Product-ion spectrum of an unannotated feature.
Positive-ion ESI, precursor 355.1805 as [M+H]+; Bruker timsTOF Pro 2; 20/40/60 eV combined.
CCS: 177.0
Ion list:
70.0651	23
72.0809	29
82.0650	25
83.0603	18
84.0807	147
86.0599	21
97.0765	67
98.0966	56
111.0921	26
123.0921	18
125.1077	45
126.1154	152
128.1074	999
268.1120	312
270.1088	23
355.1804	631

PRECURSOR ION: C16H27N4O3S+
FRAGMENTS: 268.1120 C12H18N3O2S+; 128.1074 C7H14NO+; 126.1154 C7H14N2+
NEUTRAL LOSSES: C4H9NO (morpholine) to 268.1120
FORMULA: C16H26N4O3S
SMILES: CC(CN1CCOCC1)N1CCN(S(=O)(=O)c2cccnc2)CC1
